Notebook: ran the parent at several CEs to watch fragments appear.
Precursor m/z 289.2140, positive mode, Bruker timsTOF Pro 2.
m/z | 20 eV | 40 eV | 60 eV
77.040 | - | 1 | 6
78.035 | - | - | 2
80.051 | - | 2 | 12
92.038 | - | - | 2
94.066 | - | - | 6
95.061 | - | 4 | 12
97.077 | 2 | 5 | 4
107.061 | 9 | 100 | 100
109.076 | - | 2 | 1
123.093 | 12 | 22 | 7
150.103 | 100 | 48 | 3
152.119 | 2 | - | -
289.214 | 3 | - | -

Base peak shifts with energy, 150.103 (C8H12N3+) first, then 107.061 (C6H7N2+) at the top of the ramp.
1. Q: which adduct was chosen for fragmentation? [M+H]+
2. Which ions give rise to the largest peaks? 150.103 C8H12N3+, 123.093 C7H11N2+, 107.061 C6H7N2+, 95.061 C5H7N2+, 80.051 C5H6N+
3. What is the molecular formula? C15H24N6
4. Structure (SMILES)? CCn1ccnc1C(C)NCc1cnn2c1CN(C)CC2
